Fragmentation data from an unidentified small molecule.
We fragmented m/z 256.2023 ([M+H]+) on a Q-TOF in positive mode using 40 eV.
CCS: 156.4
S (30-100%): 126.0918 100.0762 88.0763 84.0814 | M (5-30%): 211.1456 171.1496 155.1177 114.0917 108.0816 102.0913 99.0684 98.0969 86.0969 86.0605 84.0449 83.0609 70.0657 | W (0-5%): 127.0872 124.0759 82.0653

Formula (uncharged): C13H25N3O2
Assigned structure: C=CCNC(=O)C(C)N1CCOC(CN(C)C)C1
